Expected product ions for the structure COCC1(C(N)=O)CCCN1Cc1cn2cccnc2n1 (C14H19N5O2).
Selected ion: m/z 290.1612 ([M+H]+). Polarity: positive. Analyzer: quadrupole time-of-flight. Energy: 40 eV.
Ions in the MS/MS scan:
mz <- c(98.060, 106.040, 113.084, 114.091, 132.056, 134.071, 172.087, 213.114, 245.140)
intensity <- c(8, 11, 7, 4, 100, 2, 4, 17, 4)
ann <- c("C5H8NO+", NA, NA, "C6H12NO+", "C7H6N3+", "C7H8N3+", "C10H10N3+", "C12H13N4+", "C13H17N4O+")
Ion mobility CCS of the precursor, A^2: 164.7
